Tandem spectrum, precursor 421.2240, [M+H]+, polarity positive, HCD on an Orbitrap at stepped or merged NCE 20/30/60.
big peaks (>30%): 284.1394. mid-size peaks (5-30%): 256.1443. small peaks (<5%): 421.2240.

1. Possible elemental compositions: C18H33ClF4N2O2 (+0.1 ppm), C24H28N4O3 (+1.4 ppm), C14H26F2N10O3 (+2.3 ppm), C12H32N6O10 (-3.0 ppm), C15H33N8O2PS (-4.2 ppm); 53 CHNOPSFCl formulas within 5 ppm
2. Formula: C24H28N4O3
3. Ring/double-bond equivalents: 13
4. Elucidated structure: CCOc1ccc(NC(=O)Cn2c(=O)nc(N3CCCC(C)C3)c3ccccc32)cc1
5. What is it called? N-(4-ETHOXYPHENYL)-2-[4-(3-METHYLPIPERIDIN-1-YL)-2-OXO-1,2-DIHYDROQUINAZOLIN-1-YL]ACETAMIDE
